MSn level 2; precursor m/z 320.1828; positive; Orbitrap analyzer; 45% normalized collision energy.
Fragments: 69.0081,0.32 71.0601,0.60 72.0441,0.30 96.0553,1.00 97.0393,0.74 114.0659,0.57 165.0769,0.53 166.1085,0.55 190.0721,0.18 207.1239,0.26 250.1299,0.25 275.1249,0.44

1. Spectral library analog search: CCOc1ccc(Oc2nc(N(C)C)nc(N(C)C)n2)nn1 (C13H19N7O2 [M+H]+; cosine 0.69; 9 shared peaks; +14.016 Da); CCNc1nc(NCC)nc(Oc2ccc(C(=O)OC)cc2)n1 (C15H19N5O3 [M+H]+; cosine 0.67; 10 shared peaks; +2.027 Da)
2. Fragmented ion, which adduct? [M+H]+
3. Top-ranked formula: C14H21N7O2
4. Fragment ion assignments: 166.1085 C7H12N5+; 165.0769 C7H9N4O+; 97.0393 C4H5N2O+
5. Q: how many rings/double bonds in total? 8
6. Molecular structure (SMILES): CCCOc1ccc(Oc2nc(NCC)nc(N(C)C)n2)nn1
